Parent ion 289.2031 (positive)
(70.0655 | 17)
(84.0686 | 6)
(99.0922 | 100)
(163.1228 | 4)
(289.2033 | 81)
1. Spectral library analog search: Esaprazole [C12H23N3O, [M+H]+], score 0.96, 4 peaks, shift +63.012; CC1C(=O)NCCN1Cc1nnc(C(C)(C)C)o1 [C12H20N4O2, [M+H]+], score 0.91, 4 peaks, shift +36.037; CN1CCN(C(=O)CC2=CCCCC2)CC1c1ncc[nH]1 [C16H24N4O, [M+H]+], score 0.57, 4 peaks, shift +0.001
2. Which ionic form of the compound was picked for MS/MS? [M+H]+
3. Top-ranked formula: C16H24N4O
4. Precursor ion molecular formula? C16H25N4O+
5. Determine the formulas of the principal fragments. 163.1228 C10H15N2+, 99.0922 C5H11N2+, 84.0686 C4H8N2+, 70.0655 C4H8N+
6. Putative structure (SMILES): O=C(CN1CCNCC1)N1CCC(c2ccncc2)CC1
7. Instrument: Bruker timsTOF Pro 2
8. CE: stepped 20/40/60 eV
9. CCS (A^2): 176.9
